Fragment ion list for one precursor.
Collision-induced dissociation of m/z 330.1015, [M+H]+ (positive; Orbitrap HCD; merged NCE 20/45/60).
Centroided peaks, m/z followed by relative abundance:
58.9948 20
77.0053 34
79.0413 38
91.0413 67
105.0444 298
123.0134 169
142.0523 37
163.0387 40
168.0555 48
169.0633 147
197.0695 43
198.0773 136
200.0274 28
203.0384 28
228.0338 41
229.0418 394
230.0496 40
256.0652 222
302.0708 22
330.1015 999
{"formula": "C15H15N5O2S", "smiles": "CCOC(=O)C(C)Sc1ccc2nnc(-c3cccnc3)n2n1"}
